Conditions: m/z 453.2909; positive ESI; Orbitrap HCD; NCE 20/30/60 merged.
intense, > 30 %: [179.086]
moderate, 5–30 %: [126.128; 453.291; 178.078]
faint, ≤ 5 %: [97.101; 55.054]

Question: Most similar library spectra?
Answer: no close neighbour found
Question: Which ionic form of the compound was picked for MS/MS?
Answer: [M+H]+
Question: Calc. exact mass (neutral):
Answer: 452.2828
Question: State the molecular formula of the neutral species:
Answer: C31H36N2O
Question: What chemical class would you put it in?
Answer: Fluorenes
Question: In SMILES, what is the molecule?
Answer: Cc1cc(C)c(NC(=O)N(Cc2ccc3c(c2)Cc2ccccc2-3)C2CCCCCC2)c(C)c1
